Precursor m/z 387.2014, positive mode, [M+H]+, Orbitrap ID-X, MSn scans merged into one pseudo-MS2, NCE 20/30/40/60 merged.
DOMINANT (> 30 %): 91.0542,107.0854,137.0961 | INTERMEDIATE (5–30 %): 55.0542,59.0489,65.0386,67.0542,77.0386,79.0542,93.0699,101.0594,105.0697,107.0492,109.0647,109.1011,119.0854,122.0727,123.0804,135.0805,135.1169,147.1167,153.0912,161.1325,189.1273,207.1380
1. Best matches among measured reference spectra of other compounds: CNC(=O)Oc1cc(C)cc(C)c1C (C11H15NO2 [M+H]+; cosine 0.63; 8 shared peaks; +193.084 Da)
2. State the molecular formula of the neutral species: C19H30O8
3. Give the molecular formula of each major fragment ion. 137.0961 C9H13O+; 123.0804 C8H11O+; 109.1011 C8H13+; 107.0854 C8H11+; 91.0542 C7H7+
